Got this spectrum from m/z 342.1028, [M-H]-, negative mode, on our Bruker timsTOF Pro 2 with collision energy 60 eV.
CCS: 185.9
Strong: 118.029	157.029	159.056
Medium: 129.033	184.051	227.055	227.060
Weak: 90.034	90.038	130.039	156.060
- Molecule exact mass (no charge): 343.1103
- What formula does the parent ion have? C16H16N5O2S-
- What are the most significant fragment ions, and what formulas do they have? 184.051 C10H6N3O-; 159.056 C9H7N2O-
- formula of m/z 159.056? C9H7N2O-
- Determine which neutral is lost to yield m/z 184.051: C6H10N2OS
- Which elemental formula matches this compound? C16H17N5O2S
- Note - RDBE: 11
- Does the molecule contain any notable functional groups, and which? amide; phenol; benzene ring; pyrazole
- Tentative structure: CC(C)Cc1nnc(NC(=O)c2cc(-c3ccccc3O)n[nH]2)s1
- Known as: 3-(2-hydroxyphenyl)-N-[5-(2-methylpropyl)-1,3,4-thiadiazol-2-yl]-1H-pyrazole-5-carboxamide
